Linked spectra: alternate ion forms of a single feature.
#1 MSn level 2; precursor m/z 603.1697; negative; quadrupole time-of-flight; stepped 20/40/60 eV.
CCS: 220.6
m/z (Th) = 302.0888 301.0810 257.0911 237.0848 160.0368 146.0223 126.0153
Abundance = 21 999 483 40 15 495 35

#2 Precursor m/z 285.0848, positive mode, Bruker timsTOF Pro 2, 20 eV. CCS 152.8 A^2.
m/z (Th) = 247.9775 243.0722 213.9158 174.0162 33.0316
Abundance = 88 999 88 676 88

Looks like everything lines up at 302.0885 from 603.1697 as [2M-H]-; 302.0881 from 285.0848 as [M+H-H2O]+ neutral.
{"formula": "C13H13F3N2O3", "fragments": "from the [M+H-H2O]+ precursor, 243.0722 C11H10F3N2O+; 174.0162 C7H3F3NO+; 33.0316 CH5O+", "smiles": "O=C(O)CC1CCCN1C(=O)c1ncccc1C(F)(F)F"}
